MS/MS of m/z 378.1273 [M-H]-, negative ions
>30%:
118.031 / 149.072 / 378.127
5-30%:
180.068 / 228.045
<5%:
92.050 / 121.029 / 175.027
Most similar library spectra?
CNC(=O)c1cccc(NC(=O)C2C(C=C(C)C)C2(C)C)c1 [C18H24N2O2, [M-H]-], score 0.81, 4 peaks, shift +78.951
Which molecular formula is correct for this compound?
C21H18FN3O3
Formula, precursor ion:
C21H17FN3O3-
Annotate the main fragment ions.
149.072 C8H9N2O-
Unsaturation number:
14
SMILES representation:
CNC(=O)c1cccc(NC(=O)c2cccnc2OCc2ccccc2F)c1
Which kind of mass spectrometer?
Bruker timsTOF Pro 2
Collision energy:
20/40/60 eV combined
Collision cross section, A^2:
196.4
